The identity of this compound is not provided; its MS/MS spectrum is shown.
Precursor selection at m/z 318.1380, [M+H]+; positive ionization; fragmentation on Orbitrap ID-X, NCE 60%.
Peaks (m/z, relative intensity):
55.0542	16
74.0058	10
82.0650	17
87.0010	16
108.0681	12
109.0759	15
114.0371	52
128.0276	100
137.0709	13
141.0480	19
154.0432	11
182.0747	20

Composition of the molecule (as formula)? C15H19N5OS
Structure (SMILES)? Cc1nsc(N2CCC(COc3ccc(C4CC4)nn3)C2)n1
